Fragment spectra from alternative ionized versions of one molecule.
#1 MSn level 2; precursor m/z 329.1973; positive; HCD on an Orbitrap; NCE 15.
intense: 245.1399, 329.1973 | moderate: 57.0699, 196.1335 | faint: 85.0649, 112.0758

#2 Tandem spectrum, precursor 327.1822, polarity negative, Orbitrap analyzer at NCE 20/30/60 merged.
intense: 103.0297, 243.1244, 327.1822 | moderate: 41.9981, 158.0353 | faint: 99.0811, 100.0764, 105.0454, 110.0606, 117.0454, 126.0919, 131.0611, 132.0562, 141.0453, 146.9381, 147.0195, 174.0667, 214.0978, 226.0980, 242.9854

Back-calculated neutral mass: 328.1900 from 329.1973 as [M+H]+; 328.1895 from 327.1822 as [M-H]-.
- What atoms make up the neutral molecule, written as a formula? C18H24N4O2
- Major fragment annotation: from the [M+H]+ precursor, 245.1399 C13H17N4O+; 196.1335 C11H18NO2+; 57.0699 C4H9+
- Output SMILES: C1CC(C(=O)NCc2ccnc(C#N)c2)CN(C(=O)C(C)CC)C1
